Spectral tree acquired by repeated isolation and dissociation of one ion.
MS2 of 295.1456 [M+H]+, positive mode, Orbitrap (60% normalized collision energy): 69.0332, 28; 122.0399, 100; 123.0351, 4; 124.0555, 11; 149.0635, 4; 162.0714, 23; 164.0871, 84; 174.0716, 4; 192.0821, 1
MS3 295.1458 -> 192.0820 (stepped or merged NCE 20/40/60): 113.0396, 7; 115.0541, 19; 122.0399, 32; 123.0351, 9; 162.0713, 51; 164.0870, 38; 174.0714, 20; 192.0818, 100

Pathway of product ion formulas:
C15H20FN2O3+ -(C4H9NO2)-> C11H11FNO+
{"formula": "C15H19FN2O3", "smiles": "N(CCC(=O)OC)C(=O)C1CCN(c2ccccc2F)C1"}
